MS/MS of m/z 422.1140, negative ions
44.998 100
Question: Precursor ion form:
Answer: [M+HCOO]-
Question: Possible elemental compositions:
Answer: C16H19N5O4S (+0.1 ppm), C12H24FNO9S (+0.6 ppm), C10H25Cl2N7O2S (-2.5 ppm), C19H18F3N3S (-4.1 ppm), C13H17F6N3O3 (-4.3 ppm); 62 CHNOPSFCl formulas within 5 ppm
Question: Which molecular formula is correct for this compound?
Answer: C16H19N5O4S
Question: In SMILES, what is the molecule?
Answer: O=C(c1ccc(S(=O)(=O)N2CCOCC2)cc1)N1CC(n2nccn2)C1
Question: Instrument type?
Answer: Orbitrap ID-X
Question: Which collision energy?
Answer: 60% (normalized)
